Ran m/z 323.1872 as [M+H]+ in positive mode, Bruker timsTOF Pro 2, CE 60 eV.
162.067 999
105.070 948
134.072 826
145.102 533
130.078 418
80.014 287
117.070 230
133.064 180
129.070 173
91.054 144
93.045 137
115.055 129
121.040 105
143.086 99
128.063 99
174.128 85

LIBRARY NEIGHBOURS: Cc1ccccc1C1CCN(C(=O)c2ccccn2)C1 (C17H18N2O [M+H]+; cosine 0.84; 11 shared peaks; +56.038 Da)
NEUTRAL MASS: 322.1794
CANDIDATE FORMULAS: C19H22N4O (+1.7 ppm), C9H23FN10S (-3.9 ppm), C18H27ClN2O (-3.9 ppm), C14H28FN2O3P (-6.9 ppm), C16H32ClO2P (-9.1 ppm); 25 CHNOPSFCl formulas within 10 ppm
FORMULA: C19H22N4O
PRECURSOR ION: C19H23N4O+
DIAGNOSTIC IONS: 91.054 = benzyl/tropylium
SMILES: COc1ccc2nc(CN3CCC(c4cccc(C)c4)C3)[nH]c2n1
